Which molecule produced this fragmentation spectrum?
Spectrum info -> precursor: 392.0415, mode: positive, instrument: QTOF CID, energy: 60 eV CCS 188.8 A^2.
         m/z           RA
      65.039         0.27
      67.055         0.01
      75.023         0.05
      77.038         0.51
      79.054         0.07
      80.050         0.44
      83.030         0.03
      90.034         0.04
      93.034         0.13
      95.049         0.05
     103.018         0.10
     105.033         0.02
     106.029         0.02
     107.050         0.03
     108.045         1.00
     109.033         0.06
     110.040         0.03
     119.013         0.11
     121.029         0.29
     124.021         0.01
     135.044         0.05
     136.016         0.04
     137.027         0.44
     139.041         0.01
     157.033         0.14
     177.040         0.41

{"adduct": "[M+H]+", "neutral_mass": "391.0337", "precursor_ion": "C15H13F3NO6S+", "diagnostic_ions": "135.044 = methylenedioxybenzyl or methoxybenzoyl, 77.038 = phenyl", "formula": "C15H12F3NO6S", "smiles": "COc1ccc(C(=O)O)cc1S(=O)(=O)Nc1ccccc1OC(F)(F)F"}
